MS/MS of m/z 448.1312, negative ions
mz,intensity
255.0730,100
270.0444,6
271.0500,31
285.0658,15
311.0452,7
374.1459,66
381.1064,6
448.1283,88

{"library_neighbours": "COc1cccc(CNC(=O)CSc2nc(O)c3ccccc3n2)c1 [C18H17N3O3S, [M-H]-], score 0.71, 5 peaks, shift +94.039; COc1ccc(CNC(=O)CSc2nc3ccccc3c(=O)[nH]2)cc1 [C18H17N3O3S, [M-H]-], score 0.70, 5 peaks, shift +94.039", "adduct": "[M-H]-", "formula": "C22H22F3N3O2S", "smiles": "COc1ccc(CNC(=O)CSc2nc3c(c(C(F)(F)F)c2C#N)CCCCC3)cc1", "instrument": "Orbitrap ID-X", "collision_energy": "NCE 20%"}
